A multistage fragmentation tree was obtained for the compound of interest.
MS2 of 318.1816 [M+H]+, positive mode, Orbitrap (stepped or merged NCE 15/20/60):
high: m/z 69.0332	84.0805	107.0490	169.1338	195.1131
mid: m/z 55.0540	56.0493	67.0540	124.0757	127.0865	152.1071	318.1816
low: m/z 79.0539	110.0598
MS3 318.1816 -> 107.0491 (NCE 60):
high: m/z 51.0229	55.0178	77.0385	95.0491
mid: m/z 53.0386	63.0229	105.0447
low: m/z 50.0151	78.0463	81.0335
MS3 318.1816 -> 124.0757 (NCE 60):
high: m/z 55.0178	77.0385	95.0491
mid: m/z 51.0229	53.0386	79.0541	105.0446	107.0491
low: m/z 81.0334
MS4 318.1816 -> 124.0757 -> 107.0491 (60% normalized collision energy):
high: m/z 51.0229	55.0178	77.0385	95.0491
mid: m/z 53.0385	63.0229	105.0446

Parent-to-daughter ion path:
C17H24N3O3+ -(C10H17N3O2)-> C7H7O+
C17H24N3O3+ -(C10H14N2O2)-> C7H10NO+ -(H3N)-> C7H7O+
formula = C17H23N3O3
smiles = O=C(NCc1cccc(O)c1)NC1CCN(C(=O)C2CC2)CC1
